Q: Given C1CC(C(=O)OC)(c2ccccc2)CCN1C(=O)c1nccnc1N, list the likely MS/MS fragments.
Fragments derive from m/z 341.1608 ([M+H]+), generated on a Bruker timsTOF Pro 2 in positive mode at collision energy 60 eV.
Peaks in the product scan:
LARGE:
94.041 [C4H4N3+], 128.063 [C10H8+]
MEDIUM:
67.030, 91.055 [C7H7+], 96.056 [C4H6N3+], 115.055 [C9H7+], 122.036 [C5H4N3O+], 158.097 [C11H12N+]
